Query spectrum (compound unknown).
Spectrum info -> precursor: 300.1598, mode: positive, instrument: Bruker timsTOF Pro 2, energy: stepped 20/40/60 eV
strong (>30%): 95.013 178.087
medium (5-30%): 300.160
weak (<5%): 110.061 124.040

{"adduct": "[M+H]+", "precursor_ion": "C18H22NO3+", "formula": "C18H21NO3", "smiles": "Cc1ccc(OC2CCN(C(=O)c3ccoc3)CC2)cc1C"}
